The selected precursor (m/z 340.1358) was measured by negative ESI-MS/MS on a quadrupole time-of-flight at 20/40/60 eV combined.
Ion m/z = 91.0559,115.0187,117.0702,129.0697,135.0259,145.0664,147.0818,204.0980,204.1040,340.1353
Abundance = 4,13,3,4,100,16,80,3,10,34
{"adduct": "[M-H]-", "neutral_mass": "341.1427", "formula": "C20H20FNO3", "fragments": "147.0818 C10H11O-; 145.0664 C10H9O-; 135.0259 C8H4FO-; 129.0697 C10H9-; 115.0187 C8H3O-", "smiles": "Cc1ccc(CC(CO)CNC(=O)c2cc3cc(F)ccc3o2)cc1", "name": "5-fluoro-N-{3-hydroxy-2-[(4-methylphenyl)methyl]propyl}-1-benzofuran-2-carboxamide"}
